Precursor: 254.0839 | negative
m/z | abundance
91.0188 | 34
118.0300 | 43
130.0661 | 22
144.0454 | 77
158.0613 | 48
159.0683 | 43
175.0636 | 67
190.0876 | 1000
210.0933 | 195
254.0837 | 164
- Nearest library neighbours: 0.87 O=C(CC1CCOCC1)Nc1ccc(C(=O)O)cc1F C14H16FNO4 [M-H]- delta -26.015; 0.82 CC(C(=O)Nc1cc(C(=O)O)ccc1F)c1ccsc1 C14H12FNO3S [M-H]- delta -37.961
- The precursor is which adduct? [M-H]-
- Which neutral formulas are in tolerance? C12H14FNO4 (+1.9 ppm), C7H15ClFN5O2 (+5.3 ppm), C15H13NO3 (+6.4 ppm); 18 CHNOPSFCl formulas within 10 ppm
- Molecular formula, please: C12H14FNO4
- What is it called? 3-fluoro-4-(2-methoxybutanamido)benzoic acid
- Structure, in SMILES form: C(=O)(Nc1ccc(C(=O)O)cc1F)C(CC)OC
- Instrument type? Bruker timsTOF Pro 2
- CE: 20/40/60 eV combined
